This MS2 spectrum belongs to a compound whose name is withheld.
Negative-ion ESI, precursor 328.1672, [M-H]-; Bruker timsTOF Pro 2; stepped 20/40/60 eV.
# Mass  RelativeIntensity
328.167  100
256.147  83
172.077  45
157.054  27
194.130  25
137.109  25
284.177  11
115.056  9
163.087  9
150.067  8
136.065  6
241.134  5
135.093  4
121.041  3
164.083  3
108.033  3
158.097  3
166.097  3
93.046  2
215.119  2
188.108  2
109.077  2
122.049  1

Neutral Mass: 329.1739
Precursor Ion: C18H22N3O3-
Formula: C18H23N3O3
Rdbe: 9
Groups: carboxylic acid, amide, benzene ring, pyrazole
Name: 4-({1-[1-ethyl-3-(propan-2-yl)-1H-pyrazol-4-yl]-N-methylformamido}methyl)benzoic acid
Smiles: CCn1cc(C(=O)N(C)Cc2ccc(C(=O)O)cc2)c(C(C)C)n1
